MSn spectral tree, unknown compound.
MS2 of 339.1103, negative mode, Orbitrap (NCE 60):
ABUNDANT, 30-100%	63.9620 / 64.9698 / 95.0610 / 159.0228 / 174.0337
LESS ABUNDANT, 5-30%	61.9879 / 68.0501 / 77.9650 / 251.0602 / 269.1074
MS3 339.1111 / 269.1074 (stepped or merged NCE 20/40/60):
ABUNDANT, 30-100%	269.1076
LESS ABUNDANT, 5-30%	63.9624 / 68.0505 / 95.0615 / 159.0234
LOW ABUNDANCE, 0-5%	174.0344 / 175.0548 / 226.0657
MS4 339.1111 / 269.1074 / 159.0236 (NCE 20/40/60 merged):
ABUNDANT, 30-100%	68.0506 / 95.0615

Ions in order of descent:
C12H18F3N4O2S-, minus CHF3 gives C11H17N4O2S-, minus C6H10N2 gives C5H7N2O2S-
ADDUCT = [M-H]-
FORMULA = C12H19F3N4O2S
SMILES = Cc1cnn(C)c1S(=O)(=O)NC1CCN(CC(F)(F)F)CC1
